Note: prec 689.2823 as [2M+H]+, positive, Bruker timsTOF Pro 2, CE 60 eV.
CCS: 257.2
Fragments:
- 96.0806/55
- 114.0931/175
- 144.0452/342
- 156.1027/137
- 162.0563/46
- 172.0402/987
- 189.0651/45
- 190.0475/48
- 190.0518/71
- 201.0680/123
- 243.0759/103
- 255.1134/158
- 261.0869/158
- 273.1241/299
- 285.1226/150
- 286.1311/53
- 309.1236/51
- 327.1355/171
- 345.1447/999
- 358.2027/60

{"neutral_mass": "344.1372", "precursor_ion": "C36H41N4O10+", "fragments": "345.1447 C18H21N2O5+, 327.1355 C18H19N2O4+, 273.1241 C15H17N2O3+, 261.0869 C13H13N2O4+, 255.1134 C15H15N2O2+, 172.0402 C10H6NO2+, 144.0452 C9H6NO+, 114.0931 C6H12NO+", "formula": "C18H20N2O5", "rdbe": "10", "groups": "carboxylic acid, amide, benzene ring, pyridine", "smiles": "O=C(O)CCN(CC1CCCO1)C(=O)c1cc2ccccc2c(=O)[nH]1"}
